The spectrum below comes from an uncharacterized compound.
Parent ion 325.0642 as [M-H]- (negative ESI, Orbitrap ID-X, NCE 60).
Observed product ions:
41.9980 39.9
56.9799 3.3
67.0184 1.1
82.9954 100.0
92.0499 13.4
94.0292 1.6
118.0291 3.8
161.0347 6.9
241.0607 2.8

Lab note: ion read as [M-H]-, so M = 325.0642 + 1.0073 = 326.0715 Da.
Entry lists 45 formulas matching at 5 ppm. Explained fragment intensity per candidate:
C11H15N6O2PS 0.0 ppm, 100%
C12H15ClN6OS -0.6 ppm, 100%
C12H14F4N2O2S +0.8 ppm, 100%
C17H14N2O3S -3.2 ppm, 100%
Rather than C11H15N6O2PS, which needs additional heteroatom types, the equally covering C17H14N2O3S is selected (-3.2 ppm, RDBE 12).
Consistent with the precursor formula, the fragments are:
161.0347 C8H5N2O2-, loss of C9H8OS
118.0291 C7H4NO-, loss of C10H9NO2S
92.0499 C6H6N-, loss of C11H7NO3S
82.9954 C4H3S-, loss of C13H10N2O3
41.9980 CNO-, loss of C16H13NO2S; cyanate
Solution: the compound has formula C17H14N2O3S and SMILES O=C(NCc1ccco1)c1cccc(NC(=O)c2cccs2)c1.
